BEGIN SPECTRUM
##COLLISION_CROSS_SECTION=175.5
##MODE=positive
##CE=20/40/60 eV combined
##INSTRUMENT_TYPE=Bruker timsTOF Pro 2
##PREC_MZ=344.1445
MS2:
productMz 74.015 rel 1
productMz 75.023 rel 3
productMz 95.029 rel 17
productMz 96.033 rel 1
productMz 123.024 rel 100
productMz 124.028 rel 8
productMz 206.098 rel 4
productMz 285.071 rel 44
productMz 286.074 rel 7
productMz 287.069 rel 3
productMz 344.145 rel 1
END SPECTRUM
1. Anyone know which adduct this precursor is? [M+H]+
2. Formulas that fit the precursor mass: C15H22FN3O3S (+1.8 ppm), C20H19F2NO2 (-3.4 ppm), C23H21NS (-6.5 ppm), C12H26FN3O3S2 (-8.0 ppm), C9H23Cl2N9O (-8.9 ppm); 59 CHNOPSFCl formulas within 10 ppm
3. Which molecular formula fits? C15H22FN3O3S
4. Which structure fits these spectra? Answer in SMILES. CCN(C)S(=O)(=O)NC1CCN(C(=O)c2ccccc2F)CC1
